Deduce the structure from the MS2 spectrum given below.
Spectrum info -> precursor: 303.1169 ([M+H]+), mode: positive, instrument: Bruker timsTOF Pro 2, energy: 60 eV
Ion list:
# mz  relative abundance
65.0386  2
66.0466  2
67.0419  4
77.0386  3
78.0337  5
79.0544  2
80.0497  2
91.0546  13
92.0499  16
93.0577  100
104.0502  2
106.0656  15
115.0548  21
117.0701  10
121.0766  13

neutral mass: 302.1089
diagnostic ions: 91.0546 = benzyl/tropylium; 77.0386 = phenyl
formula: C16H18N2O2S
groups: sulfonamide, benzene ring, pyridine
smiles: O=S(=O)(NCCc1cccnc1)c1ccc2c(c1)CCC2
